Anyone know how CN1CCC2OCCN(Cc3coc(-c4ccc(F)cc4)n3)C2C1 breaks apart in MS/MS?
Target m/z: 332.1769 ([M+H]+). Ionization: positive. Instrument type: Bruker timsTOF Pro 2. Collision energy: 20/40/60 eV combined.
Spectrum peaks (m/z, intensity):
332.1773	100
289.1350	2
176.0510	18
156.1261	4
154.1107	4
148.0561	16
129.0451	2
123.0245	2
121.0453	75
112.0763	2
111.0926	2
101.0391	14
96.0813	8
